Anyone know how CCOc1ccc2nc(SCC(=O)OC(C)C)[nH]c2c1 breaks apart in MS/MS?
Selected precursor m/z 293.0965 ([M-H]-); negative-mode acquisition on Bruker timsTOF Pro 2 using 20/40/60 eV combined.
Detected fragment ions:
**major, over 30%** 162.998 / 204.000 / 233.039
**moderate, 5 to 30%** 119.026 / 132.033 / 176.005
**minor, up to 5%** 148.011 / 205.044 / 293.098
Collision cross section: 172.2
